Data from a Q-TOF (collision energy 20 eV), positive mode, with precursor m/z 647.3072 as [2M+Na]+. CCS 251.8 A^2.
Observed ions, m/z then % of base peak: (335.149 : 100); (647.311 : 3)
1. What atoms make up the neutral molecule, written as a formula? C17H20N4O2
2. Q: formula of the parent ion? C34H40N8NaO4+
3. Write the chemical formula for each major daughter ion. 335.149 C17H20N4NaO2+
